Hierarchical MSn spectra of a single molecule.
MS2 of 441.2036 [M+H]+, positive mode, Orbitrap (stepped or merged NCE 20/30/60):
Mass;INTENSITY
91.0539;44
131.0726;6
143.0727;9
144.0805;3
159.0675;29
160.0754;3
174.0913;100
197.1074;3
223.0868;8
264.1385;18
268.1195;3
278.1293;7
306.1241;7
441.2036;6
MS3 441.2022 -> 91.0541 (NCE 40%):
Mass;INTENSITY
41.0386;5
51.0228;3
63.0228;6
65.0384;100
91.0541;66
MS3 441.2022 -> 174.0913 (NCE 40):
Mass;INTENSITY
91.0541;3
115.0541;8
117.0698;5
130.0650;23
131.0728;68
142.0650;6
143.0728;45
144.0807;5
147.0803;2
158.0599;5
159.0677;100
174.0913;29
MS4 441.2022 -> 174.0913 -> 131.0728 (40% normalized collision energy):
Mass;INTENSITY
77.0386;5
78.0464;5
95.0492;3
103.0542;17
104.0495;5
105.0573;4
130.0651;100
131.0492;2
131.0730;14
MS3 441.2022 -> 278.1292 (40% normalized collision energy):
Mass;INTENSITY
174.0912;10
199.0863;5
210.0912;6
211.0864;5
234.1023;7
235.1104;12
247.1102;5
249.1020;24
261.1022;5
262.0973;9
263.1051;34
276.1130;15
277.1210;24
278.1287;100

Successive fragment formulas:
C25H25N6O2+ -(C18H18N6O2)-> C7H7+
C25H25N6O2+ -(C14H13N5O)-> C11H12NO+ -(C2H3O)-> C9H9N+
1. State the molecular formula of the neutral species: C25H24N6O2
2. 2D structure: COc1ccc2[nH]cc(CCNC(=O)c3nnn(Cc4ccccc4)c3-n3cccc3)c2c1
